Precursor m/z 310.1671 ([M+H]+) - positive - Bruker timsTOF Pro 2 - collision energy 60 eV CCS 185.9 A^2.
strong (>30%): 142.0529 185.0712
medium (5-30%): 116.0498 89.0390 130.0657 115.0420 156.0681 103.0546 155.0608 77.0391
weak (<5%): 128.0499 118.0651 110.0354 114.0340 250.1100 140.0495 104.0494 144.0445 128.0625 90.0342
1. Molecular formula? C17H19N5O
2. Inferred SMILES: c1(C(=O)Nc2cnn(CCC)c2)cc(C)n(-c2ccccc2)n1
3. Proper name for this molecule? 5-methyl-1-phenyl-N-(1-propyl-1H-pyrazol-4-yl)-1H-pyrazole-3-carboxamide
